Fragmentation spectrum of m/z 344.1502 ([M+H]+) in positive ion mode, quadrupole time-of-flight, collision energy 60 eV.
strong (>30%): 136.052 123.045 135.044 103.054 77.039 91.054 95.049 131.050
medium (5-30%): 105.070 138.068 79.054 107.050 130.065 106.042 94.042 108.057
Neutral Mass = 343.1420
Precursor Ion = C19H22NO5+
Fragments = 136.052 C8H8O2+; 135.044 C8H7O2+; 131.050 C9H7O+; 123.045 C7H7O2+; 103.054 C8H7+; 95.049 C6H7O+; 91.054 C7H7+; 77.039 C6H5+
Diagnostic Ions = 91.054 = benzyl/tropylium, 77.039 = phenyl
Formula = C19H21NO5
Rdbe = 10
Groups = carboxylic acid; amide; methoxy; benzene ring
Smiles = COc1cc(C)ccc1OCC(=O)NCCc1ccc(C(=O)O)cc1
Name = 4-{2-[2-(2-methoxy-4-methylphenoxy)acetamido]ethyl}benzoic acid
